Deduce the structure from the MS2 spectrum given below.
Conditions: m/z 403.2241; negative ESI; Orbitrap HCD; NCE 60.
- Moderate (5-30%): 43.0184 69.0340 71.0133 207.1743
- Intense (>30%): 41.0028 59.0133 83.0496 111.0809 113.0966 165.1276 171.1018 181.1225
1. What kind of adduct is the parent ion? [M+Cl]-
2. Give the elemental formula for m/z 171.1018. C9H15O3-
3. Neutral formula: C21H36O5
4. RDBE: 4
5. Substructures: carboxylic acid, alcohol
6. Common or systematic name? Carboprost
7. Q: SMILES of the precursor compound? CCCCCC(C)(O)C=CC1C(O)CC(O)C1CC=CCCCC(=O)O
